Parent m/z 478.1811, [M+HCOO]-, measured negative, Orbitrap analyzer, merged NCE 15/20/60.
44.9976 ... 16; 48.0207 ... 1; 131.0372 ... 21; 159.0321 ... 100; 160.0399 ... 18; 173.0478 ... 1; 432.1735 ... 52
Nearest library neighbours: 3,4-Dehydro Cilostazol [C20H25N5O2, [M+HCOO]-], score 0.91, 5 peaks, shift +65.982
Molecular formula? C25H27N3O2S
Proposed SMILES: O=c1ccc2ccc(OCCCCN3CCN(c4cccc5sccc45)CC3)cc2[nH]1
Molecule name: Brexpiprazole
